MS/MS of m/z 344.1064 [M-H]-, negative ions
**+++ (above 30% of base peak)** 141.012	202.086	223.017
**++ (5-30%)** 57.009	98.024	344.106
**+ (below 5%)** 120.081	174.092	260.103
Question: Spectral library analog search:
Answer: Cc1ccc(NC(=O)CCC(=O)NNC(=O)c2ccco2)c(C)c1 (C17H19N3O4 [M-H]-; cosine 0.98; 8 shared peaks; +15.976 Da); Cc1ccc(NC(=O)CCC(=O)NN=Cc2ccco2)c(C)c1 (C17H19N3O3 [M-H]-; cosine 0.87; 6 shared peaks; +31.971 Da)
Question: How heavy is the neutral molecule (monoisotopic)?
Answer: 345.1147
Question: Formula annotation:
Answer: C17H19N3O3S
Question: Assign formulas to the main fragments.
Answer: 223.017 C9H7N2O3S-, 202.086 C12H12NO2-, 141.012 C5H5N2OS-
Question: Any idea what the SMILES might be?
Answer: Cc1ccc(NC(=O)CCC(=O)NNC(=O)c2cccs2)cc1C
Question: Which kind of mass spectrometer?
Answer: Orbitrap ID-X
Question: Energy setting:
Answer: NCE 30%
